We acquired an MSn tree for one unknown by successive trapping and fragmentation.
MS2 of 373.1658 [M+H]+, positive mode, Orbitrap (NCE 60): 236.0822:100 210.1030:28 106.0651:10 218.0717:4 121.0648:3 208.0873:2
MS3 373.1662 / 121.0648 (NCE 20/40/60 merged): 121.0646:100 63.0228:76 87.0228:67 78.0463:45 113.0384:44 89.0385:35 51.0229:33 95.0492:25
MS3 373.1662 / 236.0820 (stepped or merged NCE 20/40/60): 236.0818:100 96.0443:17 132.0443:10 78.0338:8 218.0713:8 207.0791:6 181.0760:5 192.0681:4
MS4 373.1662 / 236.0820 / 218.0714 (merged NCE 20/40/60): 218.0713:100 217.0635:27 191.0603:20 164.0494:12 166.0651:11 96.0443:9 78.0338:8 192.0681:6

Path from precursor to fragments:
C22H21N4O2+, minus C14H12N4O gives C8H9O+
C22H21N4O2+, minus C8H11NO gives C14H10N3O+, minus H2O gives C14H8N3+
{"formula": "C22H20N4O2", "smiles": "COc1ccc(CNC(=O)Nc2ccccc2-c2cn3ccccc3n2)cc1"}
